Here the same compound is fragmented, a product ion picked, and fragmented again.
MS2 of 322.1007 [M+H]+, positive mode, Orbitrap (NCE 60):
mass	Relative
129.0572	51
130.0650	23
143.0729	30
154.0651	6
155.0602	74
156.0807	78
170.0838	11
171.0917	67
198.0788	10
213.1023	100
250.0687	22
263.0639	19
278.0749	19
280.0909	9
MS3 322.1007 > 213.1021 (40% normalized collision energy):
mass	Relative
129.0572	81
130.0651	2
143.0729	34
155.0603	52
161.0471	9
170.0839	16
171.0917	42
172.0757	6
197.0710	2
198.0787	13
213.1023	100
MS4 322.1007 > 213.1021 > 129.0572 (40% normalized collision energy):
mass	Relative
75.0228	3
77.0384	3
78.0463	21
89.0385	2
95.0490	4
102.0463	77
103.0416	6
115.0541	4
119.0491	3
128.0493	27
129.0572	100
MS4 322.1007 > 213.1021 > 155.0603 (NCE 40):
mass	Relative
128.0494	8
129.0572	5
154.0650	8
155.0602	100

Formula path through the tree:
C18H16N3OS+ -(C5H3NS)-> C13H13N2O+ -(C4H6NO)-> C9H7N+
C18H16N3OS+ -(C5H3NS)-> C13H13N2O+ -(C3H6O)-> C10H7N2+
Formula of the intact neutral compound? C18H15N3OS. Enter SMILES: CC(=O)N1N=C(c2cccs2)CC1c1ccc2ncccc2c1.
